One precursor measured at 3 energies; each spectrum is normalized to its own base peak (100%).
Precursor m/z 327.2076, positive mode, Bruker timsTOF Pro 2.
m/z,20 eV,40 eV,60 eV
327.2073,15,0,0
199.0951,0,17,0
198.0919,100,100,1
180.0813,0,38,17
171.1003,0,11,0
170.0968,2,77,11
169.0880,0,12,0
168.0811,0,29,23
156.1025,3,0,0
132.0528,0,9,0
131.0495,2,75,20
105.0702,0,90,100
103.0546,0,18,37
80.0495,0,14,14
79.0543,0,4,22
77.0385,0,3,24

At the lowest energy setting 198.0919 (C13H12NO+) is the base peak; at the highest, 105.0702 (C8H9+) is.
ADDUCT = [M+H]+
FRAGMENTS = 198.0919 C13H12NO+, 180.0813 C13H10N+, 170.0968 C12H12N+, 168.0811 C12H10N+, 105.0702 C8H9+, 103.0546 C8H7+, 80.0495 C5H6N+, 79.0543 C6H7+
FORMULA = C20H26N2O2
SMILES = CCOC1CCN(C(=O)c2cccn2CCc2ccccc2)CC1
